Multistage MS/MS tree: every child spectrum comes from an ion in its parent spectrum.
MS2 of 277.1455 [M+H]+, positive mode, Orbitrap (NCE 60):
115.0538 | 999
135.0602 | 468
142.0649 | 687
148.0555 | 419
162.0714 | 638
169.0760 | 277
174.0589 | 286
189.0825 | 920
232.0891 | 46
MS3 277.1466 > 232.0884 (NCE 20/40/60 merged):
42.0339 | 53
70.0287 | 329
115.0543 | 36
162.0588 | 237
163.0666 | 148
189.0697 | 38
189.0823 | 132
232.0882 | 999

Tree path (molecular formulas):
C14H18FN4O+ -(C2H7N)-> C12H11FN3O+
FORMULA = C14H17FN4O
SMILES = CCNC(=O)NC(C)c1ccc(-n2cccn2)c(F)c1
